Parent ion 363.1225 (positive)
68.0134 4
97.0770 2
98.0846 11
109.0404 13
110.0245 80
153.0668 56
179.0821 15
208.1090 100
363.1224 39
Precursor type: [M+H]+
Neutral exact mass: 362.1146
Possible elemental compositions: C22H18O5 (-0.6 ppm), C17H19ClN4O3 (+1.8 ppm), C12H28Cl2N4S2 (+5.5 ppm), C13H15FN10S (-9.3 ppm); 118 CHNOPSFCl formulas within 10 ppm
Write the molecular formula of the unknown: C17H19ClN4O3
Major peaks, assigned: 179.0821 C9H11N2O2+; 153.0668 C7H9N2O2+; 110.0245 C5H4NO2+; 109.0404 C5H5N2O+; 98.0846 C5H10N2+
Suggested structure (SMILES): Cc1ocnc1C(=O)N1CCN(CC(=O)Nc2ccccc2Cl)CC1
Which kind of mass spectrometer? Bruker timsTOF Pro 2
Energy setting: 20/40/60 eV combined
CCS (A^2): 191.4
